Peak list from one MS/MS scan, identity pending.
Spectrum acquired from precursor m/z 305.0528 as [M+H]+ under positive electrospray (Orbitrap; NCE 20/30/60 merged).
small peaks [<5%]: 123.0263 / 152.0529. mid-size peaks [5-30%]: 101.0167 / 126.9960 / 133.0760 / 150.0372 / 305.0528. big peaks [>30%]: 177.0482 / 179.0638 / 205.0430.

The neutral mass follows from [M+H]+ as 305.0528 - 1.0073 = 304.0455 Da.
The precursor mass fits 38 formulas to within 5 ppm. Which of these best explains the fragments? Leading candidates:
C13H12N4OS2 +0.9 ppm, 100%
C12H14ClFN2O2S +2.2 ppm, 100%
C10H13FN4O2S2 -2.9 ppm, 100%
C10H10F2N4O3S +4.5 ppm, 100%
C11H17N2O2PS2 -4.5 ppm, 100%
Equal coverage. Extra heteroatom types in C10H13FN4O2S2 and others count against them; C13H12N4OS2 stands (+0.9 ppm, RDBE 10).
Here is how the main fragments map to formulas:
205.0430 C10H9N2OS+, loss of C3H4N2S
179.0638 C9H11N2S+, loss of C4H2N2OS
177.0482 C9H9N2S+, loss of C4H4N2OS
126.9960 C4H3N2OS+, loss of C9H10N2S
101.0167 C3H5N2S+, loss of C10H8N2OS
Substructure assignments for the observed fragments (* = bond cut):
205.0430 *C(=O)c1sc2nc(C)cc(C)c2c1N
179.0638 *c1sc2nc(C)cc(C)c2c1N
177.0482 *c1sc2nc(C)cc(C)c2c1N
126.9960 *C(=O)Nc1nccs1
Candidate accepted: Cc1cc(C)c2c(N)c(C(=O)Nc3nccs3)sc2n1, C13H12N4OS2.
